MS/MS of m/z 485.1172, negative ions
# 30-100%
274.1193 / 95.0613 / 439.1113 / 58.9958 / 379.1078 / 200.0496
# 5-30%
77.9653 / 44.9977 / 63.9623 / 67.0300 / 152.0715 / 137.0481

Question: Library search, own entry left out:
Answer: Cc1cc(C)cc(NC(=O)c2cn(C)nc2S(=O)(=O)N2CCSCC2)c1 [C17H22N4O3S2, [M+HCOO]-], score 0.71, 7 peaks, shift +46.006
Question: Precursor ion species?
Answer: [M+HCOO]-
Question: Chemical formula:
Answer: C18H24N4O5S2
Question: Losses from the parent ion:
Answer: CH2O2 (formic acid from the adduct) to 439.1113
Question: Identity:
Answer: N-(3,5-DIMETHOXYPHENYL)-1-ETHYL-3-(THIOMORPHOLINE-4-SULFONYL)-1H-PYRAZOLE-4-CARBOXAMIDE
Question: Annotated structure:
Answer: CCn1cc(C(=O)Nc2cc(OC)cc(OC)c2)c(S(=O)(=O)N2CCSCC2)n1
Question: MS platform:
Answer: Orbitrap ID-X, MSn scans merged into one pseudo-MS2
Question: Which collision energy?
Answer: NCE 15/20/40/60 merged
